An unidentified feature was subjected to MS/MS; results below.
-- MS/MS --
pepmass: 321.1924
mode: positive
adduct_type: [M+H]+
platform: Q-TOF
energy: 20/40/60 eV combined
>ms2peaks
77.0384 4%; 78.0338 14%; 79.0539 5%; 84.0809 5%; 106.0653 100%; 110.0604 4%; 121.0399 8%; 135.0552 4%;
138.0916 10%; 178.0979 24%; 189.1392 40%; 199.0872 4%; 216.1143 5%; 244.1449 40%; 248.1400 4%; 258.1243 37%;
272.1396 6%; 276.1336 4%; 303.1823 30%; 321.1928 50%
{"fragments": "303.1823 C16H23N4O2+, 258.1243 C14H16N3O2+, 244.1449 C14H18N3O+, 178.0979 C9H12N3O+, 106.0653 C7H8N+", "formula": "C16H24N4O3", "smiles": "CCNC(=O)c1ccc(N2CCCC(O)(CC(=O)NC)C2)nc1"}
